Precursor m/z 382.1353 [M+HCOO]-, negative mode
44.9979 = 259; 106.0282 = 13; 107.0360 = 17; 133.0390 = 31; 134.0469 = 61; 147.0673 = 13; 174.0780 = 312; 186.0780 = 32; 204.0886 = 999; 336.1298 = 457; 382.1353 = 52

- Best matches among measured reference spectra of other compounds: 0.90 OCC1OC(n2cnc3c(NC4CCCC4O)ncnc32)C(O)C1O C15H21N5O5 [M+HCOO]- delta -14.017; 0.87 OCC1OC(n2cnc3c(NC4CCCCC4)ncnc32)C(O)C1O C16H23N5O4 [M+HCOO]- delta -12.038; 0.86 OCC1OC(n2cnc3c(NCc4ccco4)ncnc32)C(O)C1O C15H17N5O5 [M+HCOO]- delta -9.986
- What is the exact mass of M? 337.1386
- Formulas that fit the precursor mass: C15H20FN5OS (-0.5 ppm), C17H21ClFN3O (+4.1 ppm), C14H19N5O5 (-4.5 ppm); 25 CHNOPSFCl formulas within 5 ppm
- Neutral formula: C14H19N5O5
- Fragment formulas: 336.1298 C14H18N5O5-; 204.0886 C9H10N5O-; 174.0780 C8H8N5-
- Annotated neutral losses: CH2O2 (formic acid from the adduct) to 336.1298
- Diagnostic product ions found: 134.0469 = deprotonated adenine
- rdbe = 8
- Compound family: Nucleosides, nucleotides, and analogues > Purine nucleosides
- Identify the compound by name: Tecadenoson
- Canonical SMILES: N(c1ncnc2c1ncn2C1OC(CO)C(O)C1O)C1CCOC1
- Instrument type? Orbitrap ID-X
- Energy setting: merged NCE 15/20/60
